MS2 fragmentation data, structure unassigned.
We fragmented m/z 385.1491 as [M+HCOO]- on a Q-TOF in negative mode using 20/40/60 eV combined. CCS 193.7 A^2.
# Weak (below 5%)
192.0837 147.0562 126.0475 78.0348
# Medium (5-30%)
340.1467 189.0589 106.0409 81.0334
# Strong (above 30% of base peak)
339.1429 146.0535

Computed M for [M+HCOO]-: 385.1491 - 44.9982 = 340.1509
Accurate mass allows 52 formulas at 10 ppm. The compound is C16H19F3N4O (-0.6 ppm, 8 rings plus double bonds).
Observed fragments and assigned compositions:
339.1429 C16H18F3N4O-, loss of formic acid from the adduct (CH2O2)
189.0589 C6H7F2N4O-, loss of C11H13FO2
146.0535 C5H6F2N3-, loss of C12H14FNO3
126.0475 C5H5FN3-, loss of C12H15F2NO3
106.0409 C5H4N3-, loss of C12H16F3NO3
Structural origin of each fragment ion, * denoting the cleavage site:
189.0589 *NC(=O)Nc1ccn(CC(F)F)n1
146.0535 *Nc1ccn(CC(F)F)n1
Answer: 3-[1-(2,2-difluoroethyl)-1H-pyrazol-3-yl]-1-[1-(4-fluoro-2-methylphenyl)propan-2-yl]urea; C16H19F3N4O; C(C)(Cc1ccc(F)cc1C)NC(=O)Nc1ccn(CC(F)F)n1
